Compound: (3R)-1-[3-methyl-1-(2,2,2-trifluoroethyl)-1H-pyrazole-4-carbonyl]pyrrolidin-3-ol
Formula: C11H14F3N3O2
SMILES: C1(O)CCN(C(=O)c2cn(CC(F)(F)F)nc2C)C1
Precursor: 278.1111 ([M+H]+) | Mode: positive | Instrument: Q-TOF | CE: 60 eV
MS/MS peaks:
+++, >30%: [171.037, 191.044 [C7H6F3N2O+]]
++, 5-30%: [82.029 [C4H4NO+], 83.011 [C2H2F3+], 93.045 [C5H5N2+], 94.053 [C5H6N2+], 110.022, 121.040, 122.048 [C6H6N2O+]]
+, <5%: [81.021 [C4H3NO+], 95.030]
